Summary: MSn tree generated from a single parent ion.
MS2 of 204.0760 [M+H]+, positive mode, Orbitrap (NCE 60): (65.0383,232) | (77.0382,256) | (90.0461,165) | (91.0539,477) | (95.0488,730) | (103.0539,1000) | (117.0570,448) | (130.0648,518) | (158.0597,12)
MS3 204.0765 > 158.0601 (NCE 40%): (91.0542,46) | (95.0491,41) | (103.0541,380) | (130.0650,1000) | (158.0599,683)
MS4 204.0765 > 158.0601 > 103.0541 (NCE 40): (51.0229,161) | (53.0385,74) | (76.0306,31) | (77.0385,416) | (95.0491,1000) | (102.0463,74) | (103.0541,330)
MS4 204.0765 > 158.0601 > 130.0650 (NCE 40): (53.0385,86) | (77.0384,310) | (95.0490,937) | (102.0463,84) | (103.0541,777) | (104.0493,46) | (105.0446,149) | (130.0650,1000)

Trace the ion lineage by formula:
C10H10N3O2+ -(H2N2O)-> C10H8NO+ -(C2HNO)-> C8H7+
C10H10N3O2+ -(H2N2O)-> C10H8NO+ -(CO)-> C9H8N+
FORMULA: C10H9N3O2
SMILES: Cc1ccc(-n2cc(C(=O)O)nn2)cc1
